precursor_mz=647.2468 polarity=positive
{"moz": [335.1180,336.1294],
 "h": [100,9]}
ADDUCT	[2M+Na]+
FORMULA	C15H18F2N2O3
INSTRUMENT	Bruker timsTOF Pro 2
COLLISION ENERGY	60 eV
CCS	246.0
